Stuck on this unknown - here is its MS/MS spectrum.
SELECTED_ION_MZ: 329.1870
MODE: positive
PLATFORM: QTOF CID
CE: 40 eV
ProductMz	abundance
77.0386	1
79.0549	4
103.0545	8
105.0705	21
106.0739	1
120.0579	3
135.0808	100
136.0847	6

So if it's [M+NH4]+, the molecule itself is 329.1870 - 18.0338 = 311.1532 Da.
For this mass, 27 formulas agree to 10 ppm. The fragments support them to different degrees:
C16H22FNO4 -0.4 ppm, 100%
C19H21NO3 +3.3 ppm, 100%
C13H22N5O2P +6.6 ppm, 100%
C16H25NO3S -7.5 ppm, 100%
C12H18FN7O2 +8.3 ppm, 100%
Tied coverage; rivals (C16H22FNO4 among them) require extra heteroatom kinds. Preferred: C19H21NO3, +3.3 ppm, RDBE 10.
Which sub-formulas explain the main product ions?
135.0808 C9H11O+, loss of C10H14N2O2
105.0705 C8H9+, loss of C11H16N2O3
103.0545 C8H7+, loss of C11H18N2O3
79.0549 C6H7+, loss of C13H18N2O3
Fragment-to-structure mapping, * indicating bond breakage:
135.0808 *CCCOc1ccccc1*
105.0705 *Cc1ccc(C)c(*)c1
103.0545 *Cc1ccc(C)c(*)c1
79.0549 *c1ccccc1*
We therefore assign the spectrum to Cc1ccc(CC(=O)NC2CCCOc3ccccc32)cc1O, a compound of formula C19H21NO3.
